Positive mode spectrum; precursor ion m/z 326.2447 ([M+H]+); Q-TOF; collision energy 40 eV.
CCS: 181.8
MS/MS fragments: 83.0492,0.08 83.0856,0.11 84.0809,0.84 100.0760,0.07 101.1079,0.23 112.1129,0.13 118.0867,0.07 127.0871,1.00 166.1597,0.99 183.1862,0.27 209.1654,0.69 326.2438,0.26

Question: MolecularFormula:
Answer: C17H31N3O3
Question: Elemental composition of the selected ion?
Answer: C17H32N3O3+
Question: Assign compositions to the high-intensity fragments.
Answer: 166.1597 C11H20N+, 127.0871 C6H11N2O+, 84.0809 C5H10N+
Question: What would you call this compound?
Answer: 1-[(1-cyclohexylpyrrolidin-2-yl)methyl]-3-[(3-hydroxyoxolan-3-yl)methyl]urea
Question: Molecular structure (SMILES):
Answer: O=C(NCC1CCCN1C1CCCCC1)NCC1(O)CCOC1
